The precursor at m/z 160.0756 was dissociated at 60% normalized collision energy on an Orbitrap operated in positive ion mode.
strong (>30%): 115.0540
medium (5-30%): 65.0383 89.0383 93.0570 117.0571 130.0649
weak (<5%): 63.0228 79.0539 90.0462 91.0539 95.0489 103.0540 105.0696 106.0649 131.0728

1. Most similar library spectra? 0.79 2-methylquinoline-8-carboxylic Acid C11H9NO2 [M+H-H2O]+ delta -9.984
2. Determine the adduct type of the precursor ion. [M+H]+
3. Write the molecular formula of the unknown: C10H9NO
4. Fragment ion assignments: 131.0728 C9H9N+, 130.0649 C9H8N+, 115.0540 C9H7+, 93.0570 C6H7N+, 79.0539 C6H7+
5. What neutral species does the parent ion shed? CH2O (formaldehyde) to 130.0649
6. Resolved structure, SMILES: c1(-c2cccc(N)c2)ccco1
7. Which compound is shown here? 3-(furan-2-yl)aniline
